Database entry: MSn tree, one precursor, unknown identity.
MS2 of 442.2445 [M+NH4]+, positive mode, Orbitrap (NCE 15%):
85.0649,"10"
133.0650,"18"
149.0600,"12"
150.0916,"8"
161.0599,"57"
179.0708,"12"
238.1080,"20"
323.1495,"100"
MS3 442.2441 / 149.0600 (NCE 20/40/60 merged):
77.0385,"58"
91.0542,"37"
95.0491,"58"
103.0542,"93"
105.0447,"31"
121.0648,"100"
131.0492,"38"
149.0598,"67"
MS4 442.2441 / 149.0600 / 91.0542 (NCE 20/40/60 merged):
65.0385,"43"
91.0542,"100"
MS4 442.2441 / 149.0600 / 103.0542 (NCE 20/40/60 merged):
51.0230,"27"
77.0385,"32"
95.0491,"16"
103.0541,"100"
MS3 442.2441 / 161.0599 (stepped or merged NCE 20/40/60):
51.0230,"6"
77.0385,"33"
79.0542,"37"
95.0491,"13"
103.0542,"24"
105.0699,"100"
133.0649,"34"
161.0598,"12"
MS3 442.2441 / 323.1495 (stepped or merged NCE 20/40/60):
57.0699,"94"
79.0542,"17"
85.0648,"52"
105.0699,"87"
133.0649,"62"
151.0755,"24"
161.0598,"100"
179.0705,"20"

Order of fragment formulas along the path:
C22H36NO8+, minus C13H27NO6 gives C9H9O2+, minus C2H2O2 gives C7H7+
C22H36NO8+, minus C13H27NO6 gives C9H9O2+, minus CH2O2 gives C8H7+
C22H36NO8+, minus C12H27NO6 gives C10H9O2+
C22H36NO8+, minus C5H13NO2 gives C17H23O6+
{"formula": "C22H32O8", "smiles": "C1(OC(C)=O)CC2C(COC(=O)CC(C)C)=COC(OC(=O)CC(C)C)C2C12CO2", "name": "Didrovaltrate"}
